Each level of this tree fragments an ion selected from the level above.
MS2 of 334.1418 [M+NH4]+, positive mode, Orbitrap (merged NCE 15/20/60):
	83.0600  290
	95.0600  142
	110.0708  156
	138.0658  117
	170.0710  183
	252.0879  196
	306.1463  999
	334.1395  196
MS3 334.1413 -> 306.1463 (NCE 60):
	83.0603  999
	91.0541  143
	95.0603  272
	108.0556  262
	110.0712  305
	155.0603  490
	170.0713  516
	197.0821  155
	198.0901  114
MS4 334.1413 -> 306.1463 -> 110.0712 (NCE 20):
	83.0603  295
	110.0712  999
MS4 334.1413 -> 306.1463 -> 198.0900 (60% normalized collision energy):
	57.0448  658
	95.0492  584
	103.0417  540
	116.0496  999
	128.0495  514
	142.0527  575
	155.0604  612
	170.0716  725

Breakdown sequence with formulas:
C13H24N3O5S+ -(CO)-> C12H24N3O4S+
formula	C13H20N2O5S
smiles	c1(C(=O)NC2(CC)CCOCC2)cc(S(N)(=O)=O)c(C)o1
